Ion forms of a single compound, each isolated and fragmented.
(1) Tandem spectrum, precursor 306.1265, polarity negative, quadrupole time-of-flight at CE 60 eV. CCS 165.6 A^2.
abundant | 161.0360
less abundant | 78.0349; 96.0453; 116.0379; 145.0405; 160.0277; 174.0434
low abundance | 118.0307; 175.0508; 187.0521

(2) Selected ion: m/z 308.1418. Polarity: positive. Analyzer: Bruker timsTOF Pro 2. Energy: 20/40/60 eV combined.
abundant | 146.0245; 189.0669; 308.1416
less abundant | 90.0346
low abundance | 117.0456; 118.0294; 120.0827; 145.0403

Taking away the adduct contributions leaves 307.1338 from 306.1265 as [M-H]-; 307.1345 from 308.1418 as [M+H]+.
FORMULA	C15H18FN3O3
FRAGMENTS	from the [M-H]- precursor, 145.0405 C8H5N2O-; 116.0379 C7H4N2-; 96.0453 C5H6NO-; 78.0349 C5H4N-
NAME	2-[3-fluoro-3-(hydroxymethyl)pyrrolidin-1-yl]-3-(2-hydroxyethyl)-3,4-dihydroquinazolin-4-one
SMILES	O=c1c2ccccc2nc(N2CCC(F)(CO)C2)n1CCO
